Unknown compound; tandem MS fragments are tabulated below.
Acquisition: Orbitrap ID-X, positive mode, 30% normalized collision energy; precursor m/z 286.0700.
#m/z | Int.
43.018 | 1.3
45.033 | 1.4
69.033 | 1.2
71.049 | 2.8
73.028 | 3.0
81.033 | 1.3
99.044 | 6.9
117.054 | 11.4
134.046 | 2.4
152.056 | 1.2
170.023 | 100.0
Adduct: [M+H]+
Precursor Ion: C10H13ClN5O3+
Fragments: 170.023 C5H5ClN5+, 117.054 C5H9O3+, 99.044 C5H7O2+
Formula: C10H12ClN5O3
Rdbe: 7
Class: Purine 2-deoxyribonucleosides
Name: Cladribine
Smiles: Nc1nc(Cl)nc2c1ncn2C1CC(O)C(CO)O1
